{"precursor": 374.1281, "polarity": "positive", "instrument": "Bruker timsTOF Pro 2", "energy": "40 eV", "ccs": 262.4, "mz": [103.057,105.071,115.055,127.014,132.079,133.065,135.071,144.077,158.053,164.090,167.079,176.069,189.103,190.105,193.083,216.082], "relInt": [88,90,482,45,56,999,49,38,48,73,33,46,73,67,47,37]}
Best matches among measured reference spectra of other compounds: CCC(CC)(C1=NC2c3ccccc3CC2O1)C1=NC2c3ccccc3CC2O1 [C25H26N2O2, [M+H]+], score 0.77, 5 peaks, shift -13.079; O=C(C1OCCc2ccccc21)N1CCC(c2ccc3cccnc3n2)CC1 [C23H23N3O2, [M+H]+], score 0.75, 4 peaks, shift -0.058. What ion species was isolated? [M+H]+. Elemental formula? C19H20ClN3O3. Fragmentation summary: 133.065 C9H9O+; 115.055 C9H7+; 105.071 C8H9+. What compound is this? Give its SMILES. O=C(CNC(=O)NCc1ccc(Cl)cc1)NC1c2ccccc2CC1O.
